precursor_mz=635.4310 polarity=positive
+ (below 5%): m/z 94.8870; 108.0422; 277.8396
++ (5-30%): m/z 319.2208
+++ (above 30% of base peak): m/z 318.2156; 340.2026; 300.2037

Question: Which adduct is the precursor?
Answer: [2M+H]+
Question: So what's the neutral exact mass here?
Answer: 317.2103
Question: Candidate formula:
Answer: C18H27N3O2
Question: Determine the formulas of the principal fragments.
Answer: 318.2156 C18H28N3O2+
Question: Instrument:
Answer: Bruker timsTOF Pro 2
Question: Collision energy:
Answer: 40 eV
Question: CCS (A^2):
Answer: 259.6
